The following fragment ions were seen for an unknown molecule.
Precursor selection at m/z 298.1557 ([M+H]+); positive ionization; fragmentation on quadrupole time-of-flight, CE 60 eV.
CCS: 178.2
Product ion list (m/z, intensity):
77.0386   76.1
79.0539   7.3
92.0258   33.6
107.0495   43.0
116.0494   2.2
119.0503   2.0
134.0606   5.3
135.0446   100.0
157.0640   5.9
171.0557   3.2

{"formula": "C17H19N3O2", "smiles": "COc1ccc(-c2nc(C#N)c(NC3CCCCC3)o2)cc1"}
